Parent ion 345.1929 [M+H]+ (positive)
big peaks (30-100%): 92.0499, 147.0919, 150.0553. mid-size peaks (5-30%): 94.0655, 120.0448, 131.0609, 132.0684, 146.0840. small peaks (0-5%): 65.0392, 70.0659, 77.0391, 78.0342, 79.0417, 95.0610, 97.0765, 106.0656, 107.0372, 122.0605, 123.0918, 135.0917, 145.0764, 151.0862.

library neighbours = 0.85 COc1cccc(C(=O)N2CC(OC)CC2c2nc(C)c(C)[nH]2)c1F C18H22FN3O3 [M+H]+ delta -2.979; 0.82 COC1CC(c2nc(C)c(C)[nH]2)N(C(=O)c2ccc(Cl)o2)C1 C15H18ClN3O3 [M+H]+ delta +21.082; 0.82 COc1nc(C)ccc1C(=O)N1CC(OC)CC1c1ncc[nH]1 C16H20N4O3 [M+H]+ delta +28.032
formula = C18H24N4O3
groups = amide; methoxy; pyridine; pyrrolidine; imidazole
smiles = COc1nc(C)ccc1C(=O)N1CC(OC)CC1c1nc(C)c(C)[nH]1
instrument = Bruker timsTOF Pro 2
collision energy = 60 eV
ccs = 185.7
